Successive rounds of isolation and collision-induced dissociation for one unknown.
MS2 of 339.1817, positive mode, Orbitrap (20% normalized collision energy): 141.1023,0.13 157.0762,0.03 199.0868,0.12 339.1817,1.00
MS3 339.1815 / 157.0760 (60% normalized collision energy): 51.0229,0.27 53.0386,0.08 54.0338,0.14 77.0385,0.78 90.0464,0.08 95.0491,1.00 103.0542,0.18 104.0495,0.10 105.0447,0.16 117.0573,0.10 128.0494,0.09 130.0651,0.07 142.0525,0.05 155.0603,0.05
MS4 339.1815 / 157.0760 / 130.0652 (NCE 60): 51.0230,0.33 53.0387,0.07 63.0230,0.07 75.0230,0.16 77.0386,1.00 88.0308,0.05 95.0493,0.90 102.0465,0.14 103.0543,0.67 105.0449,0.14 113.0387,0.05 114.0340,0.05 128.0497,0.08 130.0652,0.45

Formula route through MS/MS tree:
C19H23N4O2+, minus C9H14N2O2 gives C10H9N2+, minus CHN gives C9H8N+
What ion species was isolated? [M+H]+
Formula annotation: C19H22N4O2
Give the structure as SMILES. O=C1CC2(CCN(C(=O)CCc3cnn(-c4ccccc4)c3)C2)CN1
